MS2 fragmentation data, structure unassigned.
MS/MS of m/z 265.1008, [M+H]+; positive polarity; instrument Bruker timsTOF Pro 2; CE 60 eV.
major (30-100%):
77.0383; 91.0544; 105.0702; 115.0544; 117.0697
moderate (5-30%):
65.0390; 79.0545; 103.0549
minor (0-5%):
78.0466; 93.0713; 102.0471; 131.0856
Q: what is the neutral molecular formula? C13H16N2O2S. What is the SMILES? CC(C)(C)c1ccc(S(=O)(=O)n2cccn2)cc1.
